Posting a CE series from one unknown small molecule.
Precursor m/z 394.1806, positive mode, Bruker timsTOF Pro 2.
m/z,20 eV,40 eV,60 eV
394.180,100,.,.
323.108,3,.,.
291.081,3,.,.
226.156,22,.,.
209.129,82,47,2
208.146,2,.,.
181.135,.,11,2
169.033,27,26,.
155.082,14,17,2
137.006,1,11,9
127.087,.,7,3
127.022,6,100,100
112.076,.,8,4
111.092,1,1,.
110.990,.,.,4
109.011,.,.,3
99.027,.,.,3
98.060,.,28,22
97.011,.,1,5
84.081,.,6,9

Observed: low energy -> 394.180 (C19H28N3O4S+) base peak; high energy -> 127.022 (C6H7OS+) base peak.
Precursor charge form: [M+H]+
Major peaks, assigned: 226.156 C11H20N3O2+; 209.129 C11H17N2O2+; 181.135 C10H17N2O+; 169.033 C8H9O2S+; 155.082 C7H11N2O2+; 137.006 C7H5OS+; 127.022 C6H7OS+; 98.060 C5H8NO+
Give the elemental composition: C19H27N3O4S
Compound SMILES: COC(=O)CC(NC(=O)C1CCCN(C(=O)N2CCCC2)C1)c1cccs1
